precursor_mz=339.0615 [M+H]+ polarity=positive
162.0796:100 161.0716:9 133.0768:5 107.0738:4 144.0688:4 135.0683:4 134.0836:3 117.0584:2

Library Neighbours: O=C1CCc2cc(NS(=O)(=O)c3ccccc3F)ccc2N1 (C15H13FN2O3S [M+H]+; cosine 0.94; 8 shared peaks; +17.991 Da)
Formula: C15H12F2N2O3S
Groups: lactam, aniline nitrogen, sulfonamide, benzene ring, aryl fluoride
Smiles: O=C1CCc2cc(NS(=O)(=O)c3cccc(F)c3F)ccc2N1
Instrument: Bruker timsTOF Pro 2
Collision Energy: 40 eV
Ccs: 179.4
